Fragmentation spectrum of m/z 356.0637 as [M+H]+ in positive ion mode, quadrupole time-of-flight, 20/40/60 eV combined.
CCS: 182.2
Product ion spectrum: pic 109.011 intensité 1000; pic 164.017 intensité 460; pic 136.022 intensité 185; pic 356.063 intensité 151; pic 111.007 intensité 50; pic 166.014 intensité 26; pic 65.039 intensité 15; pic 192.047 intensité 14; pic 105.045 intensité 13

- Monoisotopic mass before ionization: 355.0562
- Can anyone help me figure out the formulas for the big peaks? 164.017 C8H6NOS+; 136.022 C7H6NS+
- Fragment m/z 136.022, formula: C7H6NS+
- What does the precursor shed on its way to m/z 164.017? C8H8N4S
- Which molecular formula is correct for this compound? C16H13N5OS2
- Rings/DBs: 13
- Structural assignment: Cn1c(SCc2coc(-c3cccs3)n2)nnc1-c1ccncc1
